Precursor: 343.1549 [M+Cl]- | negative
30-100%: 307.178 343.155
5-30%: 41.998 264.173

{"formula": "C15H24N4O3", "fragments": "307.178 C15H23N4O3-, 41.998 CNO-", "neutral_losses": "ClH (hydrogen chloride) to 307.178", "groups": "urea; pyrimidine", "smiles": "CC(C)(C)n1cc(CNC(=O)NCC2CCC2)c(=O)[nH]c1=O", "instrument": "Orbitrap ID-X", "collision_energy": "NCE 15/20/60 merged"}
